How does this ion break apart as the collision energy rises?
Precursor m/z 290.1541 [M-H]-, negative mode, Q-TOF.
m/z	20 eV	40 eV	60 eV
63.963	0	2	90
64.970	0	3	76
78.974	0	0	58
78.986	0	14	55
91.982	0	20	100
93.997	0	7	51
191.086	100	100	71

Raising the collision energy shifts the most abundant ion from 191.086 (C7H15N2O2S-) to 91.982 (CH2NO2S-).
Fragments: 191.086 C7H15N2O2S-; 93.997 CH4NO2S-; 91.982 CH2NO2S-; 78.986 CH3O2S-; 78.974 HNO2S-; 64.970 HO2S-; 63.963 O2S-
Formula: C12H25N3O3S
Smiles: CCC(C)NC(=O)N1CCCCC1CNS(C)(=O)=O
